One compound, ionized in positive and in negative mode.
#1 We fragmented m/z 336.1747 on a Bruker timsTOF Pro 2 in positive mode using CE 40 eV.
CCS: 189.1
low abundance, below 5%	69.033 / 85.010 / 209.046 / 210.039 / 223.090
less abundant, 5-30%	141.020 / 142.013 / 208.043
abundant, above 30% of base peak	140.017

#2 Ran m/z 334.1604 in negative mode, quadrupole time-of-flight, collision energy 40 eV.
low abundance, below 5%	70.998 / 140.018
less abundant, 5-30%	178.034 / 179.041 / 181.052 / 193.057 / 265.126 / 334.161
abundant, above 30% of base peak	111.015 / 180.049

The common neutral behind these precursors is 335.1674 from 336.1747 as [M+H]+; 335.1677 from 334.1604 as [M-H]-.
Question: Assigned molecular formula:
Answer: C17H25N3O2S
Question: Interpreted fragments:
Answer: from the [M+H]+ precursor, 208.043 C10H10NO2S+; 140.017 C6H6NOS+
Question: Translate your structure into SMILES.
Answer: Cc1cc(NC(=O)C2CC2)sc1C(=O)NCC(C1CC1)N(C)C
